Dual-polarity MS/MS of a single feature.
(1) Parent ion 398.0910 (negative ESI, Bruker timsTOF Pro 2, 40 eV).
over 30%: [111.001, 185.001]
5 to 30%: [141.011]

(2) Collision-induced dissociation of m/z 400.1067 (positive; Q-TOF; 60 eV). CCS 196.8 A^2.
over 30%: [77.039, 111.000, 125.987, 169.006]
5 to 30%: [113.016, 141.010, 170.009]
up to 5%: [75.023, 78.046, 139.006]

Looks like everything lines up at 399.0983 from 398.0910 as [M-H]-; 399.0994 from 400.1067 as [M+H]+ neutral.
Q: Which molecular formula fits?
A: C20H18ClN3O4
Q: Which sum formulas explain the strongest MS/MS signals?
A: from the [M-H]- precursor, 141.011 C7H6ClO-; 111.001 C6H4Cl-
Q: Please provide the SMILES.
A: COc1ccc(C(=O)N2CCOCC2c2nc(-c3ccccc3)no2)cc1Cl
